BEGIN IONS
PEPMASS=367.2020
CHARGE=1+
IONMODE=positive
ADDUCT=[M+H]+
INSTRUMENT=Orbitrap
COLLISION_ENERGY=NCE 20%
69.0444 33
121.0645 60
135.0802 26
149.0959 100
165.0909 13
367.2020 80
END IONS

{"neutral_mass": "366.1943", "candidate_formulas": "C22H26N2O3 (+1.0 ppm), C20H28F2N2S (+1.6 ppm), C19H27FN2O4 (-2.1 ppm), C19H33ClF2S (-3.4 ppm), C17H35ClN2S2 (+4.7 ppm); 24 CHNOPSFCl formulas within 5 ppm", "formula": "C22H26N2O3", "fragments": "149.0959 C10H13O+, 121.0645 C8H9O+, 69.0444 C3H5N2+", "class": "Benzene and substituted derivatives / Benzylethers", "smiles": "COc1ccc(CCCOC(Cn2ccnc2)c2ccc(OC)cc2)cc1"}
